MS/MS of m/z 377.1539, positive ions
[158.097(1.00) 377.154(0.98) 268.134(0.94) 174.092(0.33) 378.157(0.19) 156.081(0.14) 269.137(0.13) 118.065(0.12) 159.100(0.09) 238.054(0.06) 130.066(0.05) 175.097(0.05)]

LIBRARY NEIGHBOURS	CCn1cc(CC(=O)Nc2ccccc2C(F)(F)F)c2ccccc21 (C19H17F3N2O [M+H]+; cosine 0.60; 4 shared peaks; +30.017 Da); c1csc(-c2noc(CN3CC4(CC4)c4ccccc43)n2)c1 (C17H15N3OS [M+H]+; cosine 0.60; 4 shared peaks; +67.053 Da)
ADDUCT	[M+H]+
NEUTRAL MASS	376.1457
FORMULA	C19H24N2O4S
FRAGMENTS	238.054 C11H12NO3S+; 130.066 C9H8N+; 118.065 C8H8N+
RDBE	9
SMILES	CN(C)Cc1ccc(S(=O)(=O)N2CC(O)C(Oc3ccccc3)C2)cc1
INSTRUMENT	Bruker timsTOF Pro 2
COLLISION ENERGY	20/40/60 eV combined
CCS	183.1
